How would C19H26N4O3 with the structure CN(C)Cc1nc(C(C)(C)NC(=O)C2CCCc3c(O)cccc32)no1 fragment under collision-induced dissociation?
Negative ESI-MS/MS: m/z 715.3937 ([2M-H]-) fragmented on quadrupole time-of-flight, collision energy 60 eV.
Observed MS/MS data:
110.037|3%  126.067|100%  147.081|26%  166.098|4%  183.125|6%  211.120|6%  230.120|75%  257.131|21%  357.194|19%
CCS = 268.6
